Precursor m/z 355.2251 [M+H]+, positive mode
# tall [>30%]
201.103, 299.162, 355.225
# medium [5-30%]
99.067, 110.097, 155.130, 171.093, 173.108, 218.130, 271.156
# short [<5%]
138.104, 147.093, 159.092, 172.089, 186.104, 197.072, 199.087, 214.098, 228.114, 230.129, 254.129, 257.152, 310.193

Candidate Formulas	C17H35ClO5 (+1.5 ppm), C19H26N6O (+2.9 ppm), C16H36ClN2O2P (-7.0 ppm); 34 CHNOPSFCl formulas within 10 ppm
Formula	C19H26N6O
Groups	lactam, secondary amine, pyridine
Smiles	CC(C)(C)n1cc(CNC2CC(=O)N(C3CC3)C2c2cccnc2)nn1
Instrument	Bruker timsTOF Pro 2
Collision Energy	20 eV
Ccs	191.4
